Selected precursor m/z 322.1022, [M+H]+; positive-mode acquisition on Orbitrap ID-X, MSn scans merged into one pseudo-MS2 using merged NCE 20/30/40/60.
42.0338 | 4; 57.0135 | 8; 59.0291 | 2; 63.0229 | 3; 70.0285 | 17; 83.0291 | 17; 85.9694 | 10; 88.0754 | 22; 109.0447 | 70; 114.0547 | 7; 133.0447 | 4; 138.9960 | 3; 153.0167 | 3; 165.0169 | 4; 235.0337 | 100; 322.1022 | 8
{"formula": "C15H16FN3O2S", "fragments": "235.0337 C11H8FN2OS+, 114.0547 C5H8NO2+, 109.0447 C7H6F+, 88.0754 C4H10NO+, 70.0285 C3H4NO+", "diagnostic_ions": "109.0447 = fluorobenzyl", "smiles": "O=C(Nc1ncc(Cc2cccc(F)c2)s1)N1CCOCC1"}
